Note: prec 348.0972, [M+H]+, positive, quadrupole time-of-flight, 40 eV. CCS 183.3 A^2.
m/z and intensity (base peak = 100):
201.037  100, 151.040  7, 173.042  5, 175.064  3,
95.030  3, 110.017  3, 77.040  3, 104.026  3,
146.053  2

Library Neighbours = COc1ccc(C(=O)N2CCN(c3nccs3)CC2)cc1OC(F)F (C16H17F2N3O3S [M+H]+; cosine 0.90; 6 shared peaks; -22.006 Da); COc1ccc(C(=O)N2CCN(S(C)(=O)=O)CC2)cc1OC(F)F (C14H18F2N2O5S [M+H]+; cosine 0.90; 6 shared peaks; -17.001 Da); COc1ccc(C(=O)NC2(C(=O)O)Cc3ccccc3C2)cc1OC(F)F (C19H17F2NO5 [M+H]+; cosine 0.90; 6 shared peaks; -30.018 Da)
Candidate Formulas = C14H13F4N3O3 (+1.8 ppm), C12H10F5N7 (-5.4 ppm), C13H15F2N3O6 (-8.6 ppm), C13H21Cl2F2NO3 (+9.4 ppm); 90 CHNOPSFCl formulas within 10 ppm
Formula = C14H13F4N3O3
Fragments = 201.037 C9H7F2O3+, 151.040 C8H7O3+
Smiles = COc1ccc(C(=O)Nc2cnn(CC(F)F)c2)cc1OC(F)F
